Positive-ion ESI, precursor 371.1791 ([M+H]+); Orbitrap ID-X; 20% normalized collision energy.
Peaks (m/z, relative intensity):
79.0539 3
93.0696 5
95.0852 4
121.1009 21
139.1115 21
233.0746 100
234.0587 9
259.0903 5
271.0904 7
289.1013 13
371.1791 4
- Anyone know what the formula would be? C21H26N2O2S
- SMILES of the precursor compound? Cc1ccc(Cc2nc(C(=O)NC3CCOC4(CCCC4)C3)cs2)cc1
